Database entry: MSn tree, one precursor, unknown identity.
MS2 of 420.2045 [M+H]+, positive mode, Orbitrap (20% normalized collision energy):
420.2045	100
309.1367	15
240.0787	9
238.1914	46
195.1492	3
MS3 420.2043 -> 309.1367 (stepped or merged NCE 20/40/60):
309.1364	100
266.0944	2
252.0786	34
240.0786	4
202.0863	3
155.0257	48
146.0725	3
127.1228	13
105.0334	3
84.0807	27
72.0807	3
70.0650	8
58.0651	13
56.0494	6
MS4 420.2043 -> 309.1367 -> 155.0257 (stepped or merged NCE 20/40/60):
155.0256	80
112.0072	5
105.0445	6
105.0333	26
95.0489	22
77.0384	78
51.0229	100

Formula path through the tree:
C22H31ClN3O3+ -(C6H9NO)-> C16H22ClN2O2+ -(C8H14N2O)-> C8H8ClO+
formula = C22H30ClN3O3
smiles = COc1ccc(CC(=O)N2CCCN(C3CCN(CC4CC4)C3=O)CC2)cc1Cl
name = 3-{4-[2-(3-CHLORO-4-METHOXYPHENYL)ACETYL]-1,4-DIAZEPAN-1-YL}-1-(CYCLOPROPYLMETHYL)PYRROLIDIN-2-ONE
